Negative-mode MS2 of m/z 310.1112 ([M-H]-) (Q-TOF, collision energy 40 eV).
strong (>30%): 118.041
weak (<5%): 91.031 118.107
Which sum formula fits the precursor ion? C16H13FN5O-
Based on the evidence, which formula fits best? C16H14FN5O
RDB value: 12
Can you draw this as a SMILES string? c1(-n2cncn2)ncccc1C(=O)NCCc1ccc(F)cc1
